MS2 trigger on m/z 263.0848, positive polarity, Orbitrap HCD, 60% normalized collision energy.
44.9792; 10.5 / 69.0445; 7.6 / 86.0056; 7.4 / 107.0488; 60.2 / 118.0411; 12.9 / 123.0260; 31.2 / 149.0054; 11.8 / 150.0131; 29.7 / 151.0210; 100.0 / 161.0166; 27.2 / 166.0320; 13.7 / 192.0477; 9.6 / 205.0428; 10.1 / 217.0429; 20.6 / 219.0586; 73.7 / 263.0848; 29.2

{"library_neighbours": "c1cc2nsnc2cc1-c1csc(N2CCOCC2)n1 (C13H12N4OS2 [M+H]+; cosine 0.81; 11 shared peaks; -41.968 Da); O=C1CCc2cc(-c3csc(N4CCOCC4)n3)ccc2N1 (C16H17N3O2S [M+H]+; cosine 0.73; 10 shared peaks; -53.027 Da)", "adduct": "[M+H]+", "neutral_mass": "262.0776", "formula": "C13H14N2O2S", "precursor_ion": "C13H15N2O2S+", "fragments": "219.0586 C11H11N2OS+; 217.0429 C11H9N2OS+; 161.0166 C8H5N2S+", "smiles": "C1COCCN1c1nc(-c2ccc(O)cc2)cs1"}
